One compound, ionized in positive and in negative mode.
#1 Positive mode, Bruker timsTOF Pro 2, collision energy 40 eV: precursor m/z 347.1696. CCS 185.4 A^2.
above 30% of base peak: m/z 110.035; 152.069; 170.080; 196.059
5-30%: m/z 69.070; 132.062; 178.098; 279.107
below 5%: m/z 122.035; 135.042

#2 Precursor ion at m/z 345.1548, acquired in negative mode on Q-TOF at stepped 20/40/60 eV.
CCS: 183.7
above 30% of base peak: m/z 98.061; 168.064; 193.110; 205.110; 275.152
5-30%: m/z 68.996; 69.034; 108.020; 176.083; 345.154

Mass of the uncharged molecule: 346.1623 from 347.1696 as [M+H]+, 346.1621 from 345.1548 as [M-H]-.
- Neutral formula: C15H21F3N4O2
- Peak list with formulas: from the [M-H]- precursor, 275.152 C14H19N4O2-; 205.110 C10H13N4O-; 193.110 C9H13N4O-; 168.064 C6H9F3NO-; 98.061 C5H8NO-
- Which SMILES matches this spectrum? CC(C1CC1)n1cc(NC(=O)N2CCC(O)(C(F)(F)F)CC2)cn1
